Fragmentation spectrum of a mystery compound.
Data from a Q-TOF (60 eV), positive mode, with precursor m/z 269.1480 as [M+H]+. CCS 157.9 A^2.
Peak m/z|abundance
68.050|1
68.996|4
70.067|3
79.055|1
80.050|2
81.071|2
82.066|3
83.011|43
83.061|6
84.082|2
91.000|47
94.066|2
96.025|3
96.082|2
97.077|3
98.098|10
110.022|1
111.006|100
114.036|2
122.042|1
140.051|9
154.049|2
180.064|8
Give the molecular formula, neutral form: C11H19F3N2O2. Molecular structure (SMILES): CC(C)(O)CN1CCN(C(=O)CC(F)(F)F)CC1.
